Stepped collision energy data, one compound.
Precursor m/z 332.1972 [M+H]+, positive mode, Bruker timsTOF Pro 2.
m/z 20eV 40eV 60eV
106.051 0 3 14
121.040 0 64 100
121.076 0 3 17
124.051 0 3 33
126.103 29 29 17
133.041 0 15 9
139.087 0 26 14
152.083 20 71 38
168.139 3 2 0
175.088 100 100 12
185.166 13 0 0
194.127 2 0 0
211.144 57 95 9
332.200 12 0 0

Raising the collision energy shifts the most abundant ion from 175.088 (C10H11N2O+) to 121.040 (C6H5N2O+).
{"formula": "C18H25N3O3", "name": "6-[(cyclopropylmethyl)amino]-N-[(1R,3R)-3-hydroxy-7-oxaspiro[3.5]nonan-1-yl]pyridine-3-carboxamide", "smiles": "O=C(NC1CC(O)C12CCOCC2)c1ccc(NCC2CC2)nc1"}
